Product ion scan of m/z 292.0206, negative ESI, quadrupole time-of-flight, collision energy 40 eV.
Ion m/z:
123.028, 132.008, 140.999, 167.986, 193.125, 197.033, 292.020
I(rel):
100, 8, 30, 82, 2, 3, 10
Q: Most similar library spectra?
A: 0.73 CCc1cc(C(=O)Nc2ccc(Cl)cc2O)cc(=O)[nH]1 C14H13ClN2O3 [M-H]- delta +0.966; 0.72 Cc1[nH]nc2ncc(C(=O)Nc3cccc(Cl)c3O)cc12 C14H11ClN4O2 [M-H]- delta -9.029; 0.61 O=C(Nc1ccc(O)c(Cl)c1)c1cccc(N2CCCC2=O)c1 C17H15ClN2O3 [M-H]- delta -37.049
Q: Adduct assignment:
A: [M-H]-
Q: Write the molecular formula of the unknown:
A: C14H12ClNO2S
Q: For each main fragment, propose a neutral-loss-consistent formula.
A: 197.033 C12H7NS-; 167.986 C7H3ClNO2-; 132.008 C7H2NO2-; 123.028 C7H7S-
Q: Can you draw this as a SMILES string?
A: O=C(Nc1ccc(O)c(Cl)c1)c1cc2c(s1)CCC2
